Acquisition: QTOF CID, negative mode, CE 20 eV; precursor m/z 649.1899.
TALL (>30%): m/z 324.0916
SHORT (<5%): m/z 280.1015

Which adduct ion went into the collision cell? [2M-H]-. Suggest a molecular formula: C15H19NO5S. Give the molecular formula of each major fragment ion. 324.0916 C15H18NO5S-. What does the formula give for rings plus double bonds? 7. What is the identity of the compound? 3-(methoxymethyl)-5-[(4-methyl-1,2,3,6-tetrahydropyridin-1-yl)sulfonyl]benzoic acid. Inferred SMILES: COCc1cc(C(=O)O)cc(S(=O)(=O)N2CC=C(C)CC2)c1.
